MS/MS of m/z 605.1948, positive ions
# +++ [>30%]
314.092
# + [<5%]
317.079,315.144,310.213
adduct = [2M+Na]+
neutral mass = 291.1041
formula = C14H17N3O2S
precursor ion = C28H34N6NaO4S2+
rdbe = 8
instrument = Bruker timsTOF Pro 2
collision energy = stepped 20/40 eV
